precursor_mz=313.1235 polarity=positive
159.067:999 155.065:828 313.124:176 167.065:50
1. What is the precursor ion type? [M+H]+
2. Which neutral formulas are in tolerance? C15H16N6S (+1.6 ppm), C14H20F4OS (-2.8 ppm), C9H21ClN6O2S (+8.7 ppm), C15H13FN6O (+8.8 ppm), C12H20N6S2 (-9.2 ppm); 48 CHNOPSFCl formulas within 10 ppm
3. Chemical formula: C15H16N6S
4. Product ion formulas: 167.065 C8H11N2S+; 159.067 C8H7N4+; 155.065 C7H11N2S+
5. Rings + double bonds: 11
6. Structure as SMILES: n1c(N(C)C)sc2c1CCN(c1ccc3nccnc3n1)C2
7. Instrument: Bruker timsTOF Pro 2
8. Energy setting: 20 eV
9. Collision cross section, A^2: 174.2
